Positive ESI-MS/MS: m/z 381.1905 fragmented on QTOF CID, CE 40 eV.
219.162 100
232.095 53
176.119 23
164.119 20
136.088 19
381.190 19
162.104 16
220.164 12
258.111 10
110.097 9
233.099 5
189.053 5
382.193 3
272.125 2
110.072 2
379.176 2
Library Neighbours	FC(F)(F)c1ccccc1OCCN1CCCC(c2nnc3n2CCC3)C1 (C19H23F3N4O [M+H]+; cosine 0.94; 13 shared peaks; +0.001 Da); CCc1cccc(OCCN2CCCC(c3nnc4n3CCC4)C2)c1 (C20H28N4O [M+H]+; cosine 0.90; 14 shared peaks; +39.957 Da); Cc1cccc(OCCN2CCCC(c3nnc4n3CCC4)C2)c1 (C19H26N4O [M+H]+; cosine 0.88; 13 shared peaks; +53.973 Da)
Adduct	[M+H]+
Formula	C19H23F3N4O
Groups	tertiary amine, benzene ring, piperidine, trifluoromethyl
Smiles	FC(F)(F)c1ccc(OCCN2CCCC(c3nnc4n3CCC4)C2)cc1
